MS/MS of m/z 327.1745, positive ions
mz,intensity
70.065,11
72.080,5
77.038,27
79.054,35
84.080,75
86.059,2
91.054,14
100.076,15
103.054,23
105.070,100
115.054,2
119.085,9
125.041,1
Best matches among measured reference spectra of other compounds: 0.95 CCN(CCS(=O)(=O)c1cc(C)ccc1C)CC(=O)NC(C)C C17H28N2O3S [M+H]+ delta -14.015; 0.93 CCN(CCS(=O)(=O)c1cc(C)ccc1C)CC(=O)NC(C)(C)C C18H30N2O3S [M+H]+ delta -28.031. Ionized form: [M+H]+. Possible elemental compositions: C13H27FN2O4S (-1.0 ppm), C16H26N2O3S (+2.5 ppm), C21H26OS (-9.9 ppm), C14H25F3N2OS (+10.0 ppm); 38 CHNOPSFCl formulas within 10 ppm. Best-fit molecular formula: C16H26N2O3S. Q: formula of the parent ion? C16H27N2O3S+. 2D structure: CCNC(=O)CN(CC)CCS(=O)(=O)c1cc(C)ccc1C. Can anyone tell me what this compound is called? 2-{[2-(2,5-dimethylbenzenesulfonyl)ethyl](ethyl)amino}-N-ethylacetamide. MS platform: Bruker timsTOF Pro 2. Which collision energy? 60 eV. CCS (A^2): 179.2.
